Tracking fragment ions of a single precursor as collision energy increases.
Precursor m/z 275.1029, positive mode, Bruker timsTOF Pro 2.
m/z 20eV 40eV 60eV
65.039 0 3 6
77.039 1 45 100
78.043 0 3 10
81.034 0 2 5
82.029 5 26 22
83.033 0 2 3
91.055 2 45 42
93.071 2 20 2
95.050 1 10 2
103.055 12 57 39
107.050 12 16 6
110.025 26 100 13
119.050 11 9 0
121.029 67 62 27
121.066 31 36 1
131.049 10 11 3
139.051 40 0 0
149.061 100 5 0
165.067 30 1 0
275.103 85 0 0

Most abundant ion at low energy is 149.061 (C9H9O2+); at high energy it is 77.039 (C6H5+).
Give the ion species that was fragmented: [M+H]+. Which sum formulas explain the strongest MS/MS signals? 165.067 C8H9N2O2+; 149.061 C9H9O2+; 139.051 C6H7N2O2+; 131.049 C9H7O+; 121.066 C8H9O+; 121.029 C7H5O2+; 119.050 C8H7O+; 110.025 C5H4NO2+. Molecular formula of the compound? C14H14N2O4. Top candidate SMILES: Cc1cc(C(=O)NCC2COc3ccccc3O2)on1. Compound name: N-[(2,3-dihydro-1,4-benzodioxin-2-yl)methyl]-3-methyl-1,2-oxazole-5-carboxamide.
